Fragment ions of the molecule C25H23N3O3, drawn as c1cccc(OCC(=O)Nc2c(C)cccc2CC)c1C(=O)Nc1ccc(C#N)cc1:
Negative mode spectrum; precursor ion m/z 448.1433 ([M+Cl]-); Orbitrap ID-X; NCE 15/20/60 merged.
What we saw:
strong (>30%): 412.1644 237.0656 117.0451
medium (5-30%): 133.0285
weak (<5%): 294.1115 118.0291
